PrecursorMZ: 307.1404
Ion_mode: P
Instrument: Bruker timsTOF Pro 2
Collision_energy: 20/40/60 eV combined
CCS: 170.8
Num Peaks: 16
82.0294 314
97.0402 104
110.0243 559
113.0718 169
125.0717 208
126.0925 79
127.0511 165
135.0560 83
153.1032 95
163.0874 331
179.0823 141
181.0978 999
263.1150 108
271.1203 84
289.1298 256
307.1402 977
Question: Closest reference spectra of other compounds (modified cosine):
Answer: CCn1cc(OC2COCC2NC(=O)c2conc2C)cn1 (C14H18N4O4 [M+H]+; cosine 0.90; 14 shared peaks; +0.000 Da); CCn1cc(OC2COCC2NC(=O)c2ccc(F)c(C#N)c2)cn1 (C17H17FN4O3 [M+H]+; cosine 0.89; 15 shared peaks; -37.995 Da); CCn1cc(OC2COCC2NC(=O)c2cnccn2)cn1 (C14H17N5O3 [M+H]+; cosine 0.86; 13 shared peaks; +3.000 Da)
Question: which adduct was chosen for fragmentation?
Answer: [M+H]+
Question: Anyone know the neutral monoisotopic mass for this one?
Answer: 306.1328
Question: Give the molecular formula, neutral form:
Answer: C14H18N4O4
Question: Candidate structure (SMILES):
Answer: n1cc(OC2COCC2NC(=O)c2ocnc2C)cn1CC
